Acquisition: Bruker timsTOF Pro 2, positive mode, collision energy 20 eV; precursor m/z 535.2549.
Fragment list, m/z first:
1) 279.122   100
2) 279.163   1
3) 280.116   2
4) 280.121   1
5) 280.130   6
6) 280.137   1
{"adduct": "[2M+Na]+", "formula": "C14H16N4O", "rdbe": "9"}
